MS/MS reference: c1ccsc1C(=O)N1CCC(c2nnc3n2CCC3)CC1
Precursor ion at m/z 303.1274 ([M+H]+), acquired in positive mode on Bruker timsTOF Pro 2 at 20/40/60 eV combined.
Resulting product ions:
- below 5%: 110.071 176.119
- 5-30%: 219.124 82.995
- above 30% of base peak: 110.990 303.128
